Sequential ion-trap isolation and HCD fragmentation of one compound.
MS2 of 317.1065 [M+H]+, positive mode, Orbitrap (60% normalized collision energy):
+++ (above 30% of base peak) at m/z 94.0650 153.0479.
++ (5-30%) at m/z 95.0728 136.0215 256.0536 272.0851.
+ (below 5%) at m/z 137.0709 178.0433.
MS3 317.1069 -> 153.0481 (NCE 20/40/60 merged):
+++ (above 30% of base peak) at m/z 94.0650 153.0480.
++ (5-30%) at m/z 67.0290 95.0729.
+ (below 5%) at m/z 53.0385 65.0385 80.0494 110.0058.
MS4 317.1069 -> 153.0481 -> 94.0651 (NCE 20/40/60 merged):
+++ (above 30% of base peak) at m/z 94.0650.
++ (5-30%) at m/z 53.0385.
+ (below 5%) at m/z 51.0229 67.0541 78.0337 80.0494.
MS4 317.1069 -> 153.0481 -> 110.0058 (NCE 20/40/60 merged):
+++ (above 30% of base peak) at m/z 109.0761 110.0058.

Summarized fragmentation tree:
C15H17N4O2S+ -(C8H8N2O2)-> C7H9N2S+ -(CHNS)-> C6H8N+
C15H17N4O2S+ -(C8H8N2O2)-> C7H9N2S+ -(C2H5N)-> C5H4NS+
{"formula": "C15H16N4O2S", "smiles": "O=C(CSc1nc(C)cc(C)n1)Nc1oc(C)c(C)c1C#N"}
